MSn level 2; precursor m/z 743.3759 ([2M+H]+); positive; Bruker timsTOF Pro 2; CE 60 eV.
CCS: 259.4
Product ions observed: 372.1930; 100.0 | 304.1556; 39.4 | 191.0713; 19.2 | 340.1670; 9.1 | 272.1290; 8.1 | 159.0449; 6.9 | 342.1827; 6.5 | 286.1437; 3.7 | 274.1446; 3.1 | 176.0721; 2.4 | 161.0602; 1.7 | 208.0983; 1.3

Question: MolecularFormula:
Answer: C20H25N3O4
Question: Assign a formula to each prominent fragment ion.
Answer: 372.1930 C20H26N3O4+; 340.1670 C19H22N3O3+; 272.1290 C16H18NO3+; 191.0713 C11H11O3+; 159.0449 C10H7O2+
Question: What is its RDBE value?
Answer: 10
Question: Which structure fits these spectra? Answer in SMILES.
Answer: C1OCC1(OC)c1cccc(C(=O)NC2CC(Cn3ccnc3)CC2O)c1
